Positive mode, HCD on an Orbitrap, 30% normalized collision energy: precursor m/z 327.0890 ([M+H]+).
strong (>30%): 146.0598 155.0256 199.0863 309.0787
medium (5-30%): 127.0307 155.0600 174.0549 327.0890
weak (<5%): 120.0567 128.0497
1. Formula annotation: C18H15ClN2O2
2. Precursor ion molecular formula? C18H16ClN2O2+
3. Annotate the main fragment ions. 309.0787 C18H14ClN2O+; 199.0863 C12H11N2O+; 155.0600 C10H7N2+; 155.0256 C8H8ClO+; 146.0598 C9H8NO+
4. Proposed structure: O=C(NCCOc1ccc(Cl)cc1)c1ccc2ccccc2n1
